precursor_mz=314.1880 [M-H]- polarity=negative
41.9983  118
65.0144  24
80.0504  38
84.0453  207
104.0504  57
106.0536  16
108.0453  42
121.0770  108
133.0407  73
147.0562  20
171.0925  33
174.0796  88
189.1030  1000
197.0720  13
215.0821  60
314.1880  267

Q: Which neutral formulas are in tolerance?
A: C10H27ClFN7O (+1.0 ppm), C18H25N3O2 (+1.9 ppm), C15H29ClF3N (+3.9 ppm), C8H26FN9OS (-3.9 ppm); 12 CHNOPSFCl formulas within 5 ppm
Q: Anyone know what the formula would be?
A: C18H25N3O2
Q: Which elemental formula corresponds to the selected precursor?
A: C18H24N3O2-
Q: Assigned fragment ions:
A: 215.0821 C12H11N2O2-; 189.1030 C11H13N2O-; 174.0796 C10H10N2O-; 121.0770 C7H9N2-; 108.0453 C6H6NO-; 104.0504 C7H6N-; 84.0453 C4H6NO-; 41.9983 CNO-
Q: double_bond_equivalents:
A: 8
Q: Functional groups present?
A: amide; urea; benzene ring
Q: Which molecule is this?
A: N-(5-{[(cyclohexylamino)carbonyl]amino}-2-methylphenyl)cyclopropanecarboxamide
Q: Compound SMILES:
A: C1(C(=O)Nc2cc(NC(=O)NC3CCCCC3)ccc2C)CC1
Q: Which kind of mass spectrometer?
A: Orbitrap ID-X, MSn scans merged into one pseudo-MS2
Q: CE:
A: NCE 20/40/45/60 merged
